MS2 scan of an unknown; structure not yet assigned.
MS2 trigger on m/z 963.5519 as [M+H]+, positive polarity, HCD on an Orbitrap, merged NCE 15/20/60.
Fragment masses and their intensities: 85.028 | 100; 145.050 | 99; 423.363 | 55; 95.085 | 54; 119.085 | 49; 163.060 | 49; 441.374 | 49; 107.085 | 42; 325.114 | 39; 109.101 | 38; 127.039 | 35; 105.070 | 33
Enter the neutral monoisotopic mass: 962.5450. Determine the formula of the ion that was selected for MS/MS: C48H83O19+. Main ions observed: 325.114 C12H21O10+; 163.060 C6H11O5+; 145.050 C6H9O4+; 127.039 C6H7O3+; 85.028 C4H5O2+. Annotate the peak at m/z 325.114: C12H21O10+. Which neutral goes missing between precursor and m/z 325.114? C36H62O9. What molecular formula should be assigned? C48H82O19. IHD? 8. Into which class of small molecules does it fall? Lipids and lipid-like molecules > Steroids and steroid derivatives > Steroidal glycosides. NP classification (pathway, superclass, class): Terpenoids; Triterpenoids. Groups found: alcohol; glycoside; steroid-type tetracycle. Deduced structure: CC(CCC(OC1OC(COC2OC(CO)C(O)C(O)C2O)C(O)C(O)C1O)C(C)(C)O)C1CCC2(C)C3CC=C4C(CCC(OC5OC(CO)C(O)C(O)C5O)C4(C)C)C3(C)C(O)CC12C. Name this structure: Mogroside III. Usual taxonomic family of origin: Cucurbitaceae.
